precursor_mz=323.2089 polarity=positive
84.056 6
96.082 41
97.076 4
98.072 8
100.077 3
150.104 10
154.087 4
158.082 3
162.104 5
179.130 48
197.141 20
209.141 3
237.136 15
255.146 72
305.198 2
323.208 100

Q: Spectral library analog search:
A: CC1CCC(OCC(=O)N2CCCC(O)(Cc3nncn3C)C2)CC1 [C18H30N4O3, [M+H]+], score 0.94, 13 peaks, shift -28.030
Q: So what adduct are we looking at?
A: [M+H]+
Q: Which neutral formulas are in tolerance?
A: C14H31N2O4P (-1.6 ppm), C16H26N4O3 (+3.5 ppm), C14H23FN8 (-4.2 ppm), C15H30O7 (+7.7 ppm), C13H28ClFN6 (-9.9 ppm); 18 CHNOPSFCl formulas within 10 ppm
Q: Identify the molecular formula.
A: C16H26N4O3
Q: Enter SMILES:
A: Cn1cnnc1CC1(O)CCCN(C(=O)COC2CCCC2)C1
Q: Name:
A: 2-(cyclopentyloxy)-1-{3-hydroxy-3-[(4-methyl-4H-1,2,4-triazol-3-yl)methyl]piperidin-1-yl}ethan-1-one
Q: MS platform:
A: Bruker timsTOF Pro 2
Q: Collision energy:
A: 20/40/60 eV combined
Q: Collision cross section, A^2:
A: 176.2
